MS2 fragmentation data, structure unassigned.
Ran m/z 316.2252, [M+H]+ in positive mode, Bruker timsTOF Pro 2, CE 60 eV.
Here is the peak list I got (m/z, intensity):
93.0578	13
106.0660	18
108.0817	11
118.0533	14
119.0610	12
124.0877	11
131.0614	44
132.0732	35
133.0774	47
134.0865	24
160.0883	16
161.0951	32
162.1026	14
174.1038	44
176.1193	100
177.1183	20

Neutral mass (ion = [M+H]+): 316.2252 - 1.0073 = 315.2179 Da.
10 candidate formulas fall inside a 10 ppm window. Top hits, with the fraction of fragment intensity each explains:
C13H26FN7O -1.2 ppm, 37%
C16H25N7 +2.5 ppm, 83%
C20H29NO2 -6.0 ppm, 44%
C13H29N7S -8.2 ppm, 24%
Result: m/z 133.0774 explained (C8H9N2+, C16H25N7); not explained (C20H29NO2).
The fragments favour C16H25N7 (+2.5 ppm; RDBE 8).
Proposed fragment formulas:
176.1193 C10H14N3+, loss of C6H12N4
174.1038 C10H12N3+, loss of C6H14N4
161.0951 C9H11N3+, loss of C7H15N4
160.0883 C9H10N3+, loss of C7H16N4
134.0865 C8H10N2+, loss of C8H16N5
133.0774 C8H9N2+, loss of C8H17N5
131.0614 C8H7N2+, loss of C8H19N5
Proposed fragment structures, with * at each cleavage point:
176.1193 *CCCC(*)c1ccc(N(C)C)nn1
174.1038 *CCCC(*)c1ccc(N(C)C)nn1
161.0951 *CN1CCCC1c1ccc(*)nn1
160.0883 *CN1CCCC1c1ccc(*)nn1
Verdict: CCn1c(C)nnc1CN1CCCC1c1ccc(N(C)C)nn1 (formula C16H25N7).
